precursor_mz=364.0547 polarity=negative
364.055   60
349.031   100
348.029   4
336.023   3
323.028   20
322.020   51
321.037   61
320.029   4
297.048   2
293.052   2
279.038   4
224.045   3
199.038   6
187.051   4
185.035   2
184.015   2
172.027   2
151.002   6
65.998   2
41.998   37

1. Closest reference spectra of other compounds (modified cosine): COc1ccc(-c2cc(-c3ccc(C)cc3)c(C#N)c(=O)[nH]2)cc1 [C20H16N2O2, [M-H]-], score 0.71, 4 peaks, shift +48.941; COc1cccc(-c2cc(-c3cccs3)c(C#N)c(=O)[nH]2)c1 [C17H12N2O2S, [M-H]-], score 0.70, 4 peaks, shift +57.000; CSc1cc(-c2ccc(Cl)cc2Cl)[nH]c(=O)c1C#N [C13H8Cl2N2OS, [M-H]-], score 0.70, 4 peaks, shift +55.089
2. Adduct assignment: [M-H]-
3. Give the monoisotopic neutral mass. 365.0634
4. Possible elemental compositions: C14H15N5O3S2 (+0.9 ppm), C9H16ClN9OS2 (+3.3 ppm), C15H8FN9S (+3.4 ppm), C19H12FN3O2S (-4.0 ppm), C12H17F5NO2PS (-4.9 ppm); 71 CHNOPSFCl formulas within 5 ppm
5. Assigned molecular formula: C19H12FN3O2S
6. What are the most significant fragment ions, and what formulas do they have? 349.031 C18H8FN3O2S-, 322.020 C17H7FN2O2S-, 41.998 CNO-
7. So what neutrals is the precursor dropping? CH3 (a methyl radical) to 349.031
8. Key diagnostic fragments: 41.998 = cyanate
9. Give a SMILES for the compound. CC1=NN=C(c2cc3c(F)cccc3s2)c2cc3oc(=O)[nH]c3cc2C1
10. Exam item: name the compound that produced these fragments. Afizagabar
11. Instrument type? Orbitrap ID-X
12. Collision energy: NCE 45%
